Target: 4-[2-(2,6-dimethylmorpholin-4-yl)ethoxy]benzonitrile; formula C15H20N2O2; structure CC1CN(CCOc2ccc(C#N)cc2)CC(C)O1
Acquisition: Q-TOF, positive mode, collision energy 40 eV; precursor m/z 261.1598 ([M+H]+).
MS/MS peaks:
**large** 70.0654 [C4H8N+] / 82.0653 [C5H8N+] / 84.0809 [C5H10N+] / 86.0966 [C5H12N+] / 91.0544 [C7H7+] / 98.0966 [C6H12N+] / 102.0345 [C7H4N+] / 110.0967 [C7H12N+] / 116.0501 [C8H6N+] / 118.0655 [C8H8N+] / 119.0493 [C8H7O+] / 128.0496 [C9H6N+] / 146.0603 [C9H8NO+] / 203.1187 [C12H15N2O+]
**medium** 68.0499 [C4H6N+] / 96.0810 [C6H10N+] / 100.0761 [C5H10NO+]
